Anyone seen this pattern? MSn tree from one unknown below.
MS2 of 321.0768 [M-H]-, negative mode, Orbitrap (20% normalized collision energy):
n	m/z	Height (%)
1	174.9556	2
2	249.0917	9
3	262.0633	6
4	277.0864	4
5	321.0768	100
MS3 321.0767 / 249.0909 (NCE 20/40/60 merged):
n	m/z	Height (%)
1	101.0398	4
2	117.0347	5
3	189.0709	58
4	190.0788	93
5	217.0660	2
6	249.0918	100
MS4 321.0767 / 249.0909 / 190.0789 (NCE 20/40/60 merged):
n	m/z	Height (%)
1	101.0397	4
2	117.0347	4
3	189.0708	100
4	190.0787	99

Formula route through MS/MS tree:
C19H13O5-, minus C2O3 gives C17H13O2-, minus C2H3O2 gives C15H10-
FORMULA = C19H14O5
SMILES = COC(=O)C(=C1OC(=O)C(c2ccccc2)=C1O)c1ccccc1
NAME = vulpinic acid
